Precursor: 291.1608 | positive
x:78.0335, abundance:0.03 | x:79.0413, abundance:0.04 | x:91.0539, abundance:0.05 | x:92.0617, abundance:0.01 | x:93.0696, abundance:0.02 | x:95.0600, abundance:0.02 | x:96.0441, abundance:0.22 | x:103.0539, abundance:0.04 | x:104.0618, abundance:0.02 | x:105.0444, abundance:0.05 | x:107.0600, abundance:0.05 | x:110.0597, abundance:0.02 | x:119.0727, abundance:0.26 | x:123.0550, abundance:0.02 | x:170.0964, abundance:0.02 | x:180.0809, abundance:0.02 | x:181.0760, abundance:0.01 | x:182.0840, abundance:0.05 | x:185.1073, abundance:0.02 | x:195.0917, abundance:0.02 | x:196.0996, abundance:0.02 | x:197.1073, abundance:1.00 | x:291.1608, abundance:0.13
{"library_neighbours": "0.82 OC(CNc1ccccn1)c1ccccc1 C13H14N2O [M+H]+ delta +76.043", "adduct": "[M+H]+", "formula": "C18H18N4", "fragments": "197.1073 C13H13N2+, 182.0840 C12H10N2+, 119.0727 C8H9N+, 107.0600 C6H7N2+, 105.0444 C6H5N2+, 103.0539 C8H7+, 91.0539 C7H7+, 79.0413 C5H5N+", "diagnostic_ions": "91.0539 = benzyl/tropylium", "class": "Benzenoids > Benzene and substituted derivatives > Benzylamines", "smiles": "c1ccc(NCc2ccc(CNc3ccccn3)cc2)nc1", "instrument": "Orbitrap ID-X", "collision_energy": "stepped or merged NCE 20/30/60"}
